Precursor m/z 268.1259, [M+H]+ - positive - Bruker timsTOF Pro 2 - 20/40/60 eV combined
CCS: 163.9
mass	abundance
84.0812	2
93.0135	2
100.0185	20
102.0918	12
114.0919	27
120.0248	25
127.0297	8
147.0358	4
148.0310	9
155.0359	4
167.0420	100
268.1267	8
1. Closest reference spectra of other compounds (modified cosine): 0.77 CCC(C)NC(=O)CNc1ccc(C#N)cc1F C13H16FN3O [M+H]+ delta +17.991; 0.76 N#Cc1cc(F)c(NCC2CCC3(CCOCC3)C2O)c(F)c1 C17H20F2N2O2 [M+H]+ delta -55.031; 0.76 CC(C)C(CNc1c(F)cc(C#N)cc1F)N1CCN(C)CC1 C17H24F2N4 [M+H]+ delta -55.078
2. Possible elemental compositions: C13H15F2N3O (+1.1 ppm), C8H13N9O2 (-2.2 ppm), C12H20ClF2NO (-5.7 ppm), C9H22N3O2PS (+5.9 ppm), C8H18FN5O2S (+7.9 ppm); 14 CHNOPSFCl formulas within 10 ppm
3. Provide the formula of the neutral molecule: C13H15F2N3O
4. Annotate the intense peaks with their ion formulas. 167.0420 C8H5F2N2+; 120.0248 C7H3FN+; 114.0919 C6H12NO+
5. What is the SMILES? CCCNC(=O)CCNc1c(F)cc(C#N)cc1F
